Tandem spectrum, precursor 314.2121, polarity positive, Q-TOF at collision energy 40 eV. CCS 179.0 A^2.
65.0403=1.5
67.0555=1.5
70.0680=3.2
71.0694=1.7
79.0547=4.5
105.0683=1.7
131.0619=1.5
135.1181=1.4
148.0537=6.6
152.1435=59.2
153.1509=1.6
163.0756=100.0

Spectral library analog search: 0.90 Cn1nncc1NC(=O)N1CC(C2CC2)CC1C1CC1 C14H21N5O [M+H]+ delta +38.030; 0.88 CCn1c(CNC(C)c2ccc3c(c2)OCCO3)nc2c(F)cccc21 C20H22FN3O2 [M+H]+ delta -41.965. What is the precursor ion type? [M+H-H2O]+. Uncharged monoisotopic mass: 331.2147. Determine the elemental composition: C20H29NO3. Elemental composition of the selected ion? C20H28NO2+. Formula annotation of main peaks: 163.0756 C10H11O2+, 152.1435 C10H18N+, 148.0537 C9H8O2+, 79.0547 C6H7+. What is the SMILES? CC(C)c1ccc(C(=O)N2CCCC2C2CCCCC2O)c(O)c1.
